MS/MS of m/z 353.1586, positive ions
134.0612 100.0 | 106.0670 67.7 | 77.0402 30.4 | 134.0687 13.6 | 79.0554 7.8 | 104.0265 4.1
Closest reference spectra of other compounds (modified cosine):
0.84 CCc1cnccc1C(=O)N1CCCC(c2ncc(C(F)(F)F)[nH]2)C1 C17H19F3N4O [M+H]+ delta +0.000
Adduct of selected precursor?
[M+Na]+
Formula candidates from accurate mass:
C17H22N4O3 (+0.6 ppm), C15H24F2N4S (+1.2 ppm), C9H27ClN8OS (-7.0 ppm), C14H26N4O3S (-9.6 ppm); 40 CHNOPSFCl formulas within 10 ppm
Neutral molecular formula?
C17H22N4O3
Which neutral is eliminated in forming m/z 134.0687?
C12H13NO3
Telltale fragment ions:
77.0402 = phenyl
Deduced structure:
Cn1cnnc1C1CC(O)C(CNC(=O)COc2ccccc2)C1
Instrument:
Bruker timsTOF Pro 2
Which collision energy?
60 eV
CCS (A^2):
179.2
